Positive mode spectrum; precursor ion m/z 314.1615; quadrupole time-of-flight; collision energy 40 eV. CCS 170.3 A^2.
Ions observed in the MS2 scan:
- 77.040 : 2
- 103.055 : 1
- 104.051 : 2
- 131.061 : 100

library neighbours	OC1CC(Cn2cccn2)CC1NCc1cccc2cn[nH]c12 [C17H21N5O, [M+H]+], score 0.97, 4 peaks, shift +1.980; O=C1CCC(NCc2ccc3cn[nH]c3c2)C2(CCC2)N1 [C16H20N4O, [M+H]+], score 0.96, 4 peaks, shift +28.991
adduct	[M+H]+
candidate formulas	C16H19N5O2 (+1.1 ppm), C12H24FNO7 (+1.7 ppm), C11H19F4N5O (+5.3 ppm), C13H23N5O2S (-9.7 ppm); 26 CHNOPSFCl formulas within 10 ppm
formula	C16H19N5O2
fragments	131.061 C8H7N2+
rdbe	10
groups	secondary amine, benzene ring, pyrazole
smiles	Cc1noc(C2CCC(CNCc3cccc4cn[nH]c34)O2)n1
